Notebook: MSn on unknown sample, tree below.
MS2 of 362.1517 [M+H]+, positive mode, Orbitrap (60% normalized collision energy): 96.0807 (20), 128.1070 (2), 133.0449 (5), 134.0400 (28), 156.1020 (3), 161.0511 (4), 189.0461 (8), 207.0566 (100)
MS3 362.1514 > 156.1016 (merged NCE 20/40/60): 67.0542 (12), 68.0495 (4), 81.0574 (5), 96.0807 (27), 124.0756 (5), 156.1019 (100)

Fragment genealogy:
C18H21FN3O4+ -(C10H7FN2O2)-> C8H14NO2+
1. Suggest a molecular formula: C18H20FN3O4
2. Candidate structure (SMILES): N1(C(=O)c2cc(-c3ccc(F)cc3)n[nH]2)CCC(COC)(C(=O)O)CC1
